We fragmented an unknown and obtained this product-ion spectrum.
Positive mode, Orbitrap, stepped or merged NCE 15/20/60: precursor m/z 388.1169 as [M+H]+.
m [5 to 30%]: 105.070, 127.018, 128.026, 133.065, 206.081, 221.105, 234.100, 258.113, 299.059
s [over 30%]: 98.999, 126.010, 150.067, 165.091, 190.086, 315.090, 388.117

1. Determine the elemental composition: C18H18ClN5O3
2. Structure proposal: COc1ccc(CCNC(=O)c2nnn(-c3ccc(Cl)cc3)n2)cc1OC
